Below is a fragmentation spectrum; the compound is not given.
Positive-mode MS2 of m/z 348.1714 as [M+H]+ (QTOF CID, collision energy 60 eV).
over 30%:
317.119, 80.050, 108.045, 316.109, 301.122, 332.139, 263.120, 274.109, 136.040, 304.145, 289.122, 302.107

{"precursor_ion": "C21H22N3O2+", "formula": "C21H21N3O2", "groups": "amide, aniline nitrogen, benzene ring, pyridine", "name": "N-[4'-(dimethylamino)-[1,1'-biphenyl]-3-yl]-1-methyl-2-oxo-1,2-dihydropyridine-4-carboxamide", "smiles": "CN(C)c1ccc(-c2cccc(NC(=O)c3ccn(C)c(=O)c3)c2)cc1"}
